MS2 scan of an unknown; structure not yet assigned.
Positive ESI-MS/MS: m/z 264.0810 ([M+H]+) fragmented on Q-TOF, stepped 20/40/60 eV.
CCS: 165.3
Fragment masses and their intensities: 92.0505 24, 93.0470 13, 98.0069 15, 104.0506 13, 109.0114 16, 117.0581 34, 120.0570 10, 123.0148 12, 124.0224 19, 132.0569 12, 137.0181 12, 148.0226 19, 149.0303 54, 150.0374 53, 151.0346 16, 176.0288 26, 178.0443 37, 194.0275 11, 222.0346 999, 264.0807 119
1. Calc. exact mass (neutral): 263.0728
2. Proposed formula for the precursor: C12H14N3O2S+
3. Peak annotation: 222.0346 C9H8N3O2S+, 178.0443 C8H8N3S+, 117.0581 C8H7N+
4. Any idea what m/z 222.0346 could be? C9H8N3O2S+
5. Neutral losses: C3H6 (propene) to 222.0346
6. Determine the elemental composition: C12H13N3O2S
7. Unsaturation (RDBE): 8
8. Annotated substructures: carboxylic acid, pyrazole, thiazole
9. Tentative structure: CC(C)n1nccc1C=Cc1ncc(C(=O)O)s1
